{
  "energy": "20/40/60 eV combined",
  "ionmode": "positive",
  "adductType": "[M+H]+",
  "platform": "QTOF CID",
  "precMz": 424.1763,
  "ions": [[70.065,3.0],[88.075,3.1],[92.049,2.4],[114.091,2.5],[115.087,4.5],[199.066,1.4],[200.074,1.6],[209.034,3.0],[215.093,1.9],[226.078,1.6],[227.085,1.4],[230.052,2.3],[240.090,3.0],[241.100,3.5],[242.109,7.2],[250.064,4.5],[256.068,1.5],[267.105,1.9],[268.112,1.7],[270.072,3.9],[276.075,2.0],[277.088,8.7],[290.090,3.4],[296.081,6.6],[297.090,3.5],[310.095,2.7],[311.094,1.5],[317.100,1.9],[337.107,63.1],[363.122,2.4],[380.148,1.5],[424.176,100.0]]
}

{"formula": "C20H21F4N5O", "smiles": "Cc1cc(N2CCN(CCO)CC2)n2nc(C(F)(F)F)c(-c3ccc(F)cc3)c2n1"}
